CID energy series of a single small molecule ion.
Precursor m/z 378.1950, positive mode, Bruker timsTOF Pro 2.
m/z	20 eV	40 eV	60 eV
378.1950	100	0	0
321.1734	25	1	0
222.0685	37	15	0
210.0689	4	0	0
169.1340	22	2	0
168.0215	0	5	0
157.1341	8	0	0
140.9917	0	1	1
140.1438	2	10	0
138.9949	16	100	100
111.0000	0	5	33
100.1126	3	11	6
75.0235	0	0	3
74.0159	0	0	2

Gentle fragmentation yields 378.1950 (C20H29ClN3O2+) as the main ion, while stronger fragmentation makes 138.9949 (C7H4ClO+) the main ion.
Which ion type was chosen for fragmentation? [M+H]+
For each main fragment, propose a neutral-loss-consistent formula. 321.1734 C18H26ClN2O+; 222.0685 C12H13ClNO+; 169.1340 C9H17N2O+; 140.1438 C9H18N+; 138.9949 C7H4ClO+; 111.0000 C6H4Cl+; 100.1126 C6H14N+
Identify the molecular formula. C20H28ClN3O2
Give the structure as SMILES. CCC1(CC)CNC(=O)C1NC1CCN(C(=O)c2ccccc2Cl)CC1
